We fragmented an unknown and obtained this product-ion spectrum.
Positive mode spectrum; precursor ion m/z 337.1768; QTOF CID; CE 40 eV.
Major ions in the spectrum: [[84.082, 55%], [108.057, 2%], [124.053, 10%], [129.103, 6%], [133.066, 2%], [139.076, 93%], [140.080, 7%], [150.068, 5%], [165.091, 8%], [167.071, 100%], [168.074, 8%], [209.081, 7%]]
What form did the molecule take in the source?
[M+H]+
Give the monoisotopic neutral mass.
336.1685
Ion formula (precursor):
C17H25N2O5+
What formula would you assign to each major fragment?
167.071 C9H11O3+; 165.091 C10H13O2+; 139.076 C8H11O2+; 124.053 C7H8O2+; 84.082 C5H10N+
m/z 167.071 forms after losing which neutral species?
C8H14N2O2
Composition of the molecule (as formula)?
C17H24N2O5
How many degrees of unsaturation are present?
7
SMILES:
COc1ccc(C(CC(=O)O)NC(=O)CN2CCCC2)cc1OC
